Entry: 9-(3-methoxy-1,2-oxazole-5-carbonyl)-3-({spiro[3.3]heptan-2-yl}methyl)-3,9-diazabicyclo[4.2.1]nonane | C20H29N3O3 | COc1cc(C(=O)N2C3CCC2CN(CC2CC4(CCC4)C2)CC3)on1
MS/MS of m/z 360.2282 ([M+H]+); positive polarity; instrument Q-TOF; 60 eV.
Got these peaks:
65.0390 11
67.0551 36
70.0295 10
77.0391 31
79.0547 62
80.0495 8
81.0704 77
82.0656 28
91.0546 22
93.0699 5
94.0660 7
96.0812 8
98.0240 12
100.0397 9
105.0709 6
108.0815 6
110.0970 23
112.0398 5
126.0190 100
143.0457 13
